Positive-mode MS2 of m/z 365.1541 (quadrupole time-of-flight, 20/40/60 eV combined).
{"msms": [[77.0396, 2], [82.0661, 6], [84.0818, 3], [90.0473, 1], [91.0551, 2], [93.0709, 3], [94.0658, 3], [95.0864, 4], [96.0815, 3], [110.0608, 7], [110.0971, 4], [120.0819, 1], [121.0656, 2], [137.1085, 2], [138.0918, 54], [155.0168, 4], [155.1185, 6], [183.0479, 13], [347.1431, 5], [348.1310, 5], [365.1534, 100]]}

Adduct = [M+H]+
Formula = C18H24N2O4S
Smiles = CCS(=O)(=O)c1cccc(CC(=O)NC2CCC(=O)NC23CCC3)c1
